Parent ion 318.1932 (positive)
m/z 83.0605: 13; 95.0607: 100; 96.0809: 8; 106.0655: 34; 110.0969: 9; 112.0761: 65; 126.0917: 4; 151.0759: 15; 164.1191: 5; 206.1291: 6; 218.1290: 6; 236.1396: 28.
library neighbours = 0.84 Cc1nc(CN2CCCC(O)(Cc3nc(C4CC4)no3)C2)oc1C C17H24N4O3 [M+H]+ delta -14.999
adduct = [M+H]+
candidate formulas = C16H23N5O2 (+2.4 ppm), C14H28N3O3P (-2.9 ppm), C11H24ClN9 (+5.1 ppm), C11H23F4N5O (+6.5 ppm), C11H21F2N9 (-9.1 ppm); 15 CHNOPSFCl formulas within 10 ppm
formula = C16H23N5O2
fragments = 112.0761 C6H10NO+; 106.0655 C7H8N+; 95.0607 C5H7N2+
smiles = Cn1ccnc1CN1CCCC(O)(Cc2nc(C3CC3)no2)C1
instrument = Bruker timsTOF Pro 2
collision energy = 40 eV
ccs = 176.8
